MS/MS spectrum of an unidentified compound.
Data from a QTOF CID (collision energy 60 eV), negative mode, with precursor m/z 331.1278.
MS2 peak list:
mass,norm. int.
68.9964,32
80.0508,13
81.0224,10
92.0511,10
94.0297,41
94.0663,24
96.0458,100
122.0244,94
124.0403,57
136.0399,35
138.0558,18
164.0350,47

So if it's [M-H]-, the molecule itself is 331.1278 + 1.0073 = 332.1351 Da.
How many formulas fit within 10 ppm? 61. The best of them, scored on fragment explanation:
C15H19F3N2O3 +0.9 ppm, 100%
C13H16N8O3 +1.6 ppm, 100%
C12H20N4O7 +5.7 ppm, 100%
C17H20N2O5 -6.5 ppm, 100%
Tie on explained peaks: C15H19F3N2O3 vs C13H16N8O3. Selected C15H19F3N2O3 at +0.9 ppm, RDBE 6.
Assigned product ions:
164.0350 C8H6NO3-, loss of C7H12F3N
124.0403 C6H6NO2-, loss of C9H12F3NO
122.0244 C6H4NO2-, loss of C9H14F3NO
96.0458 C5H6NO-, loss of C10H12F3NO2
94.0297 C5H4NO-, loss of C10H14F3NO2
Name: N-(1-cyclopentyl-2,2,2-trifluoroethyl)-2-(4-hydroxy-6-methyl-2-oxo-1,2-dihydropyridin-1-yl)acetamide; Formula: C15H19F3N2O3; SMILES: Cc1cc(O)cc(=O)n1CC(=O)NC(C1CCCC1)C(F)(F)F
